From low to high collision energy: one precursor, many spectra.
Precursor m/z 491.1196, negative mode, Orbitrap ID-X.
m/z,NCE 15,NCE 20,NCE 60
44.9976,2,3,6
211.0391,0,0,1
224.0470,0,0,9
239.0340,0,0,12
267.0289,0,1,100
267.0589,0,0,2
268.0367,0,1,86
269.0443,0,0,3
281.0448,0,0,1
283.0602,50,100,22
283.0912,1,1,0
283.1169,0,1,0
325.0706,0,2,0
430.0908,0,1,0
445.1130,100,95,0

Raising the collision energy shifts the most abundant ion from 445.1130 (C22H21O10-) to 267.0289 (C15H7O5-).
{"adduct": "[M+HCOO]-", "formula": "C22H22O10", "smiles": "COc1c(OC2OC(CO)C(O)C(O)C2O)cc2oc(-c3ccccc3)cc(=O)c2c1O", "name": "Oroxylin 7-O-glucoside"}
